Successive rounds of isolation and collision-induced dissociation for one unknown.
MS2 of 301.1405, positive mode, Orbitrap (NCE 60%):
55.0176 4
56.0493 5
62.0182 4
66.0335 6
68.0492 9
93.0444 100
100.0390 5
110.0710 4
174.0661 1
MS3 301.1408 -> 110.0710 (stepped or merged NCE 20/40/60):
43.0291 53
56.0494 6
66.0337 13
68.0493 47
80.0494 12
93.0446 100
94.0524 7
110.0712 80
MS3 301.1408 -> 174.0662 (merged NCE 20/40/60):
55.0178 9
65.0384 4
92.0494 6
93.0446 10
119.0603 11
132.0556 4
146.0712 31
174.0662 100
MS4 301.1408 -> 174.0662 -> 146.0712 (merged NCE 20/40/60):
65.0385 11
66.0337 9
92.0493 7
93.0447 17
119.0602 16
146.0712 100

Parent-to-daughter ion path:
C14H17N6O2+ -(C9H9N3O2)-> C5H8N3+
C14H17N6O2+ -(C5H9N3O)-> C9H8N3O+ -(CO)-> C8H8N3+
Which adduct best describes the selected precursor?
[M+H]+
What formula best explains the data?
C14H16N6O2
Inferred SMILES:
O=C(CCC(=O)NN=Cc1ccc[nH]1)NN=Cc1ccc[nH]1
